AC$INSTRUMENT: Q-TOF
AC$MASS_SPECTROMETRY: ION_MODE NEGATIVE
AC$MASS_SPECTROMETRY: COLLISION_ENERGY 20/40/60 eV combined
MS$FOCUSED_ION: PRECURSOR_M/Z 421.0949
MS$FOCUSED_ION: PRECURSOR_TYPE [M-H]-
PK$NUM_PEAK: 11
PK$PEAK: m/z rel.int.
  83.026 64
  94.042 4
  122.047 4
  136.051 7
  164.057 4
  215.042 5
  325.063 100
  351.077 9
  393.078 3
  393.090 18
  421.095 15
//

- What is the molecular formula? C18H20Cl2N6O2
- SMILES: CCC(CC)(NC(=O)c1cn(Cc2noc(C)n2)nn1)c1ccc(Cl)c(Cl)c1
